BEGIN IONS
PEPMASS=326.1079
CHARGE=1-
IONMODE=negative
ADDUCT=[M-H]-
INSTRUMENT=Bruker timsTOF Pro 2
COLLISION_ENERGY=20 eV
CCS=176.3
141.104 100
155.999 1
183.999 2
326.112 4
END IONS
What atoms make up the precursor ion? C15H18ClFN3O2-. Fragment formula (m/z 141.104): C7H13N2O-. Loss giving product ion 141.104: C8H5ClFNO. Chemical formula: C15H19ClFN3O2. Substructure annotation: amide; urea; benzene ring; piperidine; aryl fluoride; aryl chloride. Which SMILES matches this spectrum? CC(=O)NC1CCN(C(=O)NCc2ccc(F)c(Cl)c2)CC1.
